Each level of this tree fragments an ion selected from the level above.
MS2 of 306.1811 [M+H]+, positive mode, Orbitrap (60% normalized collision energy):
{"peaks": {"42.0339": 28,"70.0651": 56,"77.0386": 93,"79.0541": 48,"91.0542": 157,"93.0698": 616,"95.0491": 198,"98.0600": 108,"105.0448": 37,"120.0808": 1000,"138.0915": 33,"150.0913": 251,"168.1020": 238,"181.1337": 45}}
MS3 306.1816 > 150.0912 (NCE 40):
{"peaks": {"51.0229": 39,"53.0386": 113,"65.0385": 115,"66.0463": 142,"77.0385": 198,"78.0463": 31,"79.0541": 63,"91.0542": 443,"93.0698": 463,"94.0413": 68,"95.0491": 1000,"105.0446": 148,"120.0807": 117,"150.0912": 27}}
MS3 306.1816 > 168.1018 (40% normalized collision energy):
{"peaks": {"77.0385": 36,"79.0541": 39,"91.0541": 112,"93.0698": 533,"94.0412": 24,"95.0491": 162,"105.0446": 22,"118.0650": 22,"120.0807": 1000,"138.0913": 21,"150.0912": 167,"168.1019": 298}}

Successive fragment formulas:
C16H24N3O3+ -(C7H12N2O2)-> C9H12NO+
{"formula": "C16H23N3O3", "smiles": "COc1c(C)cnc(CN(C)C(=O)C2CC(=O)N(C)C2)c1C"}
